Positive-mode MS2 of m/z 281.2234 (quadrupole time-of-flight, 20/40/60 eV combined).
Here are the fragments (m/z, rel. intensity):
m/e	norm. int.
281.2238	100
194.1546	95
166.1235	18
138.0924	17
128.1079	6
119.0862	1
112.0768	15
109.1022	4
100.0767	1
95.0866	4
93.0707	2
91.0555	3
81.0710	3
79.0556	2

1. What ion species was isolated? [M+H]+
2. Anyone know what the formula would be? C16H28N2O2
3. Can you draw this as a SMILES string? O1CCN(CC(C)NC(=O)C2(C3CCC3)CCC2)CC1
